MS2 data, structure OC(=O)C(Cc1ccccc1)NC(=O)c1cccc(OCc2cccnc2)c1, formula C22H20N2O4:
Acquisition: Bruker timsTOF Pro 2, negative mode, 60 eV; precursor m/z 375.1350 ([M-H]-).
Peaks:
strong (>30%): 147.033 [C8H5NO2-] 92.026 [C6H4O-]
medium (5-30%): 238.088 [C15H12NO2-] 93.034 [C6H5O-] 121.030 [C7H5O2-] 118.029 [C7H4NO-]
weak (<5%): 120.045 [C7H6NO-] 146.026 [C8H4NO2-]
CCS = 186.2
